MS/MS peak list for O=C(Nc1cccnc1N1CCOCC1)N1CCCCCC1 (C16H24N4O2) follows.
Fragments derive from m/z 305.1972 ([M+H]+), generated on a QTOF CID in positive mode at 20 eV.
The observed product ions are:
tall, > 30 %	206.093, 305.197
medium, 5–30 %	100.112, 126.092
CCS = 172.7
